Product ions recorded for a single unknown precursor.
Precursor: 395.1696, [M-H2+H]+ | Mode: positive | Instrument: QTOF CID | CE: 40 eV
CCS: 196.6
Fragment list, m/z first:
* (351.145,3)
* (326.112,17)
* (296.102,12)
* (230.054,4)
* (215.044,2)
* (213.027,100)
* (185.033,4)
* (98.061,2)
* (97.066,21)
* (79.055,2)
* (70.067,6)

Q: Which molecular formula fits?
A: C19H23F3N4O2
Q: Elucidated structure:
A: O1CCC(CNC(=O)c2ccc3nc(C(F)(F)F)cn3c2)(N2CCCC2)CC1
